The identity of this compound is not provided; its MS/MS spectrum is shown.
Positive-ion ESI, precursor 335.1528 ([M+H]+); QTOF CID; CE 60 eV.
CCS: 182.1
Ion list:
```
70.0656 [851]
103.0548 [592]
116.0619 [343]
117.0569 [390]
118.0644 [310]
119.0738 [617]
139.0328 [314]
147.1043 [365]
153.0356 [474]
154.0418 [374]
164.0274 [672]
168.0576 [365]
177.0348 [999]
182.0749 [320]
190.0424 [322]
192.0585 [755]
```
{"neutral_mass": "334.1448", "precursor_ion": "C18H24ClN2O2+", "fragments": "192.0585 C11H11ClN+, 164.0274 C9H7ClN+, 70.0656 C4H8N+", "diagnostic_ions": "70.0656 = pyrrolinium (proline/pyrrolidine immonium)", "formula": "C18H23ClN2O2", "rdbe": "8", "groups": "amide; lactam; benzene ring; aryl chloride", "smiles": "CCc1ccc(Cl)c(CC)c1NC(=O)C1CC(=O)N(C2CC2)C1"}
